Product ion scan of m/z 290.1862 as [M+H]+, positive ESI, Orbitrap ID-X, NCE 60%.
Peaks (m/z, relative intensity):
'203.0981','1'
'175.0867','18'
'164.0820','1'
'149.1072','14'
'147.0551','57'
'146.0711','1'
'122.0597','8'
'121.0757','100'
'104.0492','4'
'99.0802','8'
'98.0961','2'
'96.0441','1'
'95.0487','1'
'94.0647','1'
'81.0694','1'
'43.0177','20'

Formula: C16H23N3O2
Precursor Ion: C16H24N3O2+
Fragments: 175.0867 C10H11N2O+; 149.1072 C9H13N2+; 147.0551 C8H7N2O+; 122.0597 C7H8NO+; 121.0757 C7H9N2+; 104.0492 C7H6N+; 99.0802 C6H11O+; 43.0177 C2H3O+
Smiles: CC1OCCC1(C)NC(=O)Nc1ccc(C2CCC2)cn1
